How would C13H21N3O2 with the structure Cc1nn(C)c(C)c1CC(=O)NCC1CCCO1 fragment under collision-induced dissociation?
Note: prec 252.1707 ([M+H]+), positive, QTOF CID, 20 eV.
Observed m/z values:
ProductMz:
252.1710 123.0921 151.0871 102.0916 85.0644 168.1134
norm. int.:
100 82 43 11 3 2
CCS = 164.9
